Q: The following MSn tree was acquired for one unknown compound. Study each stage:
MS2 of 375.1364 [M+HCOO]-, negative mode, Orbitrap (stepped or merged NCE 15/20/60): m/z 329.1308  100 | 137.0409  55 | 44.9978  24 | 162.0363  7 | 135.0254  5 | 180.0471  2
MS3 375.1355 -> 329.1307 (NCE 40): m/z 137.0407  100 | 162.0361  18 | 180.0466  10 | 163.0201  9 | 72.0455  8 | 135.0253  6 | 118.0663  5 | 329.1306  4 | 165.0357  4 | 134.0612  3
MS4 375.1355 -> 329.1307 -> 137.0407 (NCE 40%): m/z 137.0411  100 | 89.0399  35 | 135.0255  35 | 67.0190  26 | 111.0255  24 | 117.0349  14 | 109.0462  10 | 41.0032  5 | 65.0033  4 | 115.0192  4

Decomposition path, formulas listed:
C19H20FN2O5- -(CH2O2)-> C18H18FN2O3- -(C10H12N2O2)-> C8H6FO-
- What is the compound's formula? C18H19FN2O3
- Predicted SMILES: C(=O)(NCC(CO)Cc1cccnc1)C1Cc2cc(F)ccc2O1
